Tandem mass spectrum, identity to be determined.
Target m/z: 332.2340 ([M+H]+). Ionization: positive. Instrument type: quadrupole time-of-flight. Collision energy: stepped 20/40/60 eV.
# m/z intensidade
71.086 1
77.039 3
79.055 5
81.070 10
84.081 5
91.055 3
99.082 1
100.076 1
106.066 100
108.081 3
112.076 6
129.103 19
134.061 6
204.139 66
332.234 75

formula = C19H29N3O2
smiles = CC(C)CCC(=O)Nc1ccccc1CN1CCCC(C(N)=O)C1
